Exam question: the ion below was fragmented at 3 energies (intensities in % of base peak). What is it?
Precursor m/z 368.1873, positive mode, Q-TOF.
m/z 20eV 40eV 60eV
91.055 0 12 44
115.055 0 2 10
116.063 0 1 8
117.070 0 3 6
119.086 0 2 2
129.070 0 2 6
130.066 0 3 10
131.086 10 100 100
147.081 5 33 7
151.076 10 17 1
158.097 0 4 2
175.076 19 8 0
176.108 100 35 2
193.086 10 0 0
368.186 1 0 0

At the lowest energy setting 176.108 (C11H14NO+) is the base peak; at the highest, 131.086 (C10H11+) is.
Ion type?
[M+H]+
Neutral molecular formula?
C22H25NO4
In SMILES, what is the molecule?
COc1cccc(C(C)(CC(=O)O)NC(=O)C2CCCc3ccccc32)c1
Can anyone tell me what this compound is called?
3-(3-methoxyphenyl)-3-[(1,2,3,4-tetrahydronaphthalen-1-yl)formamido]butanoic acid
